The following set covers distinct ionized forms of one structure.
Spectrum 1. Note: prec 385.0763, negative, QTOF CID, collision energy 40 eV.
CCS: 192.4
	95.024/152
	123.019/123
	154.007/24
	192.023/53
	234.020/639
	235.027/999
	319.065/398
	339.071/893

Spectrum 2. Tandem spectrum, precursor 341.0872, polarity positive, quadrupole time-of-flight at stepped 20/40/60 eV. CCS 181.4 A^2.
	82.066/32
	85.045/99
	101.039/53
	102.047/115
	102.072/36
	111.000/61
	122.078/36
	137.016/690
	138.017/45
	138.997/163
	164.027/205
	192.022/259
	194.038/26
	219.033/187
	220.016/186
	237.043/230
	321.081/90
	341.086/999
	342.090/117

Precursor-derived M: 340.0781 from 385.0763 as [M+HCOO]-; 340.0799 from 341.0872 as [M+H]+.
What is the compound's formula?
C16H15ClF2N2O2
Which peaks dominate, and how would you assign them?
from the [M+H]+ precursor, 321.081 C16H15ClFN2O2+; 237.043 C11H10ClN2O2+; 220.016 C11H7ClNO2+; 102.072 C5H9FN+; 85.045 C5H6F+
Give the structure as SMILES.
O=C(Cc1coc(-c2ccc(Cl)cc2)n1)NC1CCC(F)(F)C1
